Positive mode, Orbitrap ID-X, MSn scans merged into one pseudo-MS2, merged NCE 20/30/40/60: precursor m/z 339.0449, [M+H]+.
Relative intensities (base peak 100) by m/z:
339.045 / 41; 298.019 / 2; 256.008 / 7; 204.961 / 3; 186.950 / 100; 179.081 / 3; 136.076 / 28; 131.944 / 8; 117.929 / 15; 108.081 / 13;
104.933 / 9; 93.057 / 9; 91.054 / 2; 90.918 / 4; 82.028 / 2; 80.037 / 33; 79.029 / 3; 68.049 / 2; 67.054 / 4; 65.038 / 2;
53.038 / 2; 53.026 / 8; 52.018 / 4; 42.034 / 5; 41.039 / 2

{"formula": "C13H15BrN4O2", "name": "5-[1-(4-BROMO-1-METHYL-1H-PYRAZOLE-5-CARBONYL)PYRROLIDIN-2-YL]-3-METHYL-1,2-OXAZOLE", "smiles": "Cc1cc(C2CCCN2C(=O)c2c(Br)cnn2C)on1"}
